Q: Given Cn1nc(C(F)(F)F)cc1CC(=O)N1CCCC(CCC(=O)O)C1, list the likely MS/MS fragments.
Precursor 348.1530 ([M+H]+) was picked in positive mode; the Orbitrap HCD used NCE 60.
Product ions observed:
Dominant: 96.080 [C6H10N+], 140.107 [C8H14NO+]
Intermediate: 95.085 [C7H11+], 163.047 [C6H6F3N2+], 171.036 [C7H5F2N2O+]
Minor: 67.054 [C5H7+], 81.070 [C6H9+], 109.076, 112.112 [C7H14N+], 138.091 [C8H12NO+], 191.042 [C7H6F3N2O+]
